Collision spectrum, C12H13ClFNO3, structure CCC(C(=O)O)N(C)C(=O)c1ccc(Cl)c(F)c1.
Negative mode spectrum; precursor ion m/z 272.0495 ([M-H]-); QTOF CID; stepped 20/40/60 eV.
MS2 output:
Minor:
200.065 [C10H12ClFN-], 193.030 [C10H6FO3-], 213.036 [C10H9ClFNO-]
Intermediate:
172.077 [C11H10NO-], 272.049 [C12H12ClFNO3-], 185.005, 108.984 [C6H2Cl-], 228.060 [C11H12ClFNO-], 208.053 [C11H11ClNO-], 226.044 [C11H10ClFNO-]
Dominant:
128.991 [C6H3ClF-], 192.083 [C11H11FNO-]
Ion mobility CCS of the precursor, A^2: 221.8
